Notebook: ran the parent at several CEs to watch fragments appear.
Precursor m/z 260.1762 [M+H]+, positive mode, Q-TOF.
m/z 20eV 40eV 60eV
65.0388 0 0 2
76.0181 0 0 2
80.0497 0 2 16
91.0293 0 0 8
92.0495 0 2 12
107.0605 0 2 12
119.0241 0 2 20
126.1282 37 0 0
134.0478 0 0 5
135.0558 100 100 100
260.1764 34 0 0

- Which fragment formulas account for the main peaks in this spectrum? 135.0558 C7H7N2O+, 126.1282 C8H16N+, 119.0241 C6H3N2O+, 107.0605 C6H7N2+, 92.0495 C6H6N+, 80.0497 C5H6N+
- Top-ranked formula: C15H21N3O
- Candidate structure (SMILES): Cc1ccc(NC(=O)N2CC(C3CCCC3)C2)cn1
